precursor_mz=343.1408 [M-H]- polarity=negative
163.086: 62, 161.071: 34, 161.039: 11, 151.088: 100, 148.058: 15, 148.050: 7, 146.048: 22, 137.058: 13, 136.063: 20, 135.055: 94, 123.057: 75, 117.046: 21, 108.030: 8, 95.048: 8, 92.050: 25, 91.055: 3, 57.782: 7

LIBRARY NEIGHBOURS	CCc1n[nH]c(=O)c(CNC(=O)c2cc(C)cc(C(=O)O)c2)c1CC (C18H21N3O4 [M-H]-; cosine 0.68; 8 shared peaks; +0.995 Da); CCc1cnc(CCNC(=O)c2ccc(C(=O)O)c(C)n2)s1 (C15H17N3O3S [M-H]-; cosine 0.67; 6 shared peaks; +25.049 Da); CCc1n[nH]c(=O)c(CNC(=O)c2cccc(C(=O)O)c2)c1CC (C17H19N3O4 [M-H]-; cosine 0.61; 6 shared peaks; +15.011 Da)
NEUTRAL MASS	344.1485
CANDIDATE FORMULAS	C17H20N4O4 (-1.1 ppm), C11H21N8O3P (+1.9 ppm), C16H24O8 (+2.8 ppm); 61 CHNOPSFCl formulas within 10 ppm
FORMULA	C17H20N4O4
GROUPS	carboxylic acid; amide; pyridine
NAME	6-{[(5,6-diethyl-3-oxo-2,3-dihydropyridazin-4-yl)methyl]carbamoyl}-2-methylpyridine-3-carboxylic acid
SMILES	CCc1n[nH]c(=O)c(CNC(=O)c2ccc(C(=O)O)c(C)n2)c1CC
INSTRUMENT	Bruker timsTOF Pro 2
COLLISION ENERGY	60 eV
CCS	205.2
